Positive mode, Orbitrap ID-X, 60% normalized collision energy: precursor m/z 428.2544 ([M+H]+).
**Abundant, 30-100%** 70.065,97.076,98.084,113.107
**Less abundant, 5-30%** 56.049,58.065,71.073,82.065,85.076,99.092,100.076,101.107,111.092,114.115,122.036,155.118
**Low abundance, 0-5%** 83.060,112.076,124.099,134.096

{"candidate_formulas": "C24H33N3O4 (0.0 ppm), C15H35FN7O4P (-0.2 ppm), C18H42N3O2PS2 (+3.6 ppm); 34 CHNOPSFCl formulas within 5 ppm", "formula": "C24H33N3O4", "fragments": "113.107 C6H13N2+; 111.092 C6H11N2+; 98.084 C5H10N2+; 97.076 C5H9N2+; 70.065 C4H8N+", "class": "Benzenoids > Phenol ethers > Anisoles", "smiles": "COc1ccccc1OCC(O)CN1CCN(CC(=O)Nc2c(C)cccc2C)CC1", "name": "ranolazine"}
